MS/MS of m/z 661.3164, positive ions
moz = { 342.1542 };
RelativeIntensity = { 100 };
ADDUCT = [2M+Na]+
NEUTRAL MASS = 319.1644
FORMULA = C15H21N5O3
FRAGMENTS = 342.1542 C15H21N5NaO3+
INSTRUMENT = Bruker timsTOF Pro 2
COLLISION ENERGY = 40 eV
CCS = 254.6
